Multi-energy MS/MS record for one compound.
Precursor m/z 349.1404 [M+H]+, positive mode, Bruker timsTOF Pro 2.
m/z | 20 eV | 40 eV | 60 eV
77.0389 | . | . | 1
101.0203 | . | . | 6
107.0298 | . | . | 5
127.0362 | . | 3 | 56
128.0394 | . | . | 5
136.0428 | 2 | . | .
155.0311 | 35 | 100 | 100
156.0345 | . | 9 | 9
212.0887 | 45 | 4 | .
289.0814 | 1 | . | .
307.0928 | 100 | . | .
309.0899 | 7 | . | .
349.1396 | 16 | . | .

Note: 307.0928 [C12H17F2N2O3S+] is the top peak at low CE, replaced by 155.0311 [C8H5F2O+] once the energy is high.
{"fragments": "307.0928 C12H17F2N2O3S+; 212.0887 C11H12F2NO+; 155.0311 C8H5F2O+; 127.0362 C7H5F2+", "formula": "C15H22F2N2O3S", "smiles": "Cc1cc(C(=O)NCCCN(C(C)C)S(C)(=O)=O)c(F)cc1F", "name": "2,4-difluoro-5-methyl-N-{3-[N-(propan-2-yl)methanesulfonamido]propyl}benzamide"}
